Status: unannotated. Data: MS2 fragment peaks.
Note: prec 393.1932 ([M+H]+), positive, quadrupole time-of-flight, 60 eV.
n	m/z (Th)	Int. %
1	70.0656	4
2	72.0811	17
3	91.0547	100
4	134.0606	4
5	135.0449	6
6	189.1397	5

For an [M+H]+ ion, the uncharged species has mass 393.1932 - 1.0073 = 392.1859 Da.
Mass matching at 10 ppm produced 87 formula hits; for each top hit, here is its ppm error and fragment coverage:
C19H25FN4O4 -0.2 ppm, 100%
C15H24N10OS +1.0 ppm, 100%
C22H24N4O3 +2.8 ppm, 100%
Rather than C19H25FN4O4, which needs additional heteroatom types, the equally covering C22H24N4O3 is selected (+2.8 ppm, RDBE 13).
Subformula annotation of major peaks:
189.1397 C12H17N2+, loss of C10H8N2O3
134.0606 C8H8NO+, loss of C14H17N3O2
91.0547 C7H7+, loss of C15H18N4O3; benzyl/tropylium
72.0811 C4H10N+, loss of C18H15N3O3
70.0656 C4H8N+, loss of C18H17N3O3; pyrrolinium (proline/pyrrolidine immonium)
Fragment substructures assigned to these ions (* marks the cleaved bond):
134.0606 *C(=O)N(*)Cc1ccccc1
91.0547 *Cc1ccccc1
Here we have 1-benzyl-3-({[5-(4-methoxyphenyl)-1,2,4-oxadiazol-3-yl]methyl}(methyl)amino)pyrrolidin-2-one, C22H24N4O3, whose SMILES is COc1ccc(-c2nc(CN(C)C3CCN(Cc4ccccc4)C3=O)no2)cc1.
